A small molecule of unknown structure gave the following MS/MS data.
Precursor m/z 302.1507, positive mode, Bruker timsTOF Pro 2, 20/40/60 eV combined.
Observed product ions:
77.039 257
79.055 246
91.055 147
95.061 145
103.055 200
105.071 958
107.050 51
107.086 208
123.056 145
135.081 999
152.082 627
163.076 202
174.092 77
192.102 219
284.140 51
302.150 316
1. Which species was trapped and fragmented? [M+H]+
2. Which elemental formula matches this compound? C16H19N3O3
3. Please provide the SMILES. Cc1ccc(OCC(=O)NCc2nc(C3CC3)no2)cc1C
